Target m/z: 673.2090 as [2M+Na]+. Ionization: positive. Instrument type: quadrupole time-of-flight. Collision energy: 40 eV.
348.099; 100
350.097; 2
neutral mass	325.1096
formula	C14H19N3O4S
precursor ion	C28H38N6NaO8S2+
